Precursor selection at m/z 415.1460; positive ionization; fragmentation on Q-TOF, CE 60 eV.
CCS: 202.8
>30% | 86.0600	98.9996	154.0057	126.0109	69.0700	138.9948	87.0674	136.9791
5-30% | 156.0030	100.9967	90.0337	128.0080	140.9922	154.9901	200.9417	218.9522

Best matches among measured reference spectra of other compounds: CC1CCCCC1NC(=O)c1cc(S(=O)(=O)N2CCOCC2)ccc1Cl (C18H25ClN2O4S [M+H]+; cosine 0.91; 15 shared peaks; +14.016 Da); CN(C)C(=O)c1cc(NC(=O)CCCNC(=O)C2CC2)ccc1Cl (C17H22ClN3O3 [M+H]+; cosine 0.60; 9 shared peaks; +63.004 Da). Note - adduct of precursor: [M+H]+. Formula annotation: C19H27ClN2O4S. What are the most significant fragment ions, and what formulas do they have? 154.0057 C7H5ClNO+, 126.0109 C6H5ClN+, 86.0600 C4H8NO+. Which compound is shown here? 2-chloro-N-cyclooctyl-5-(morpholine-4-sulfonyl)benzamide. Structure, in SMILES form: C1CCCCC(NC(=O)c2cc(S(=O)(=O)N3CCOCC3)ccc2Cl)CC1.
